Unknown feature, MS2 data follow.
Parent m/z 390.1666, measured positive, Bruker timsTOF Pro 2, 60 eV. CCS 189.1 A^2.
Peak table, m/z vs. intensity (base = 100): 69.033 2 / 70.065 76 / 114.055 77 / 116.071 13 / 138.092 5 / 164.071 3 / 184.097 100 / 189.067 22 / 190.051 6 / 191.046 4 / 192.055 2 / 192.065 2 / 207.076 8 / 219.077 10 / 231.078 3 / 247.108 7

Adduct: [M+H]+
Formula: C19H23N3O6
Rdbe: 10
Smiles: COc1cc2ncn(CCCC(=O)N3CCCC3C(=O)O)c(=O)c2cc1OC
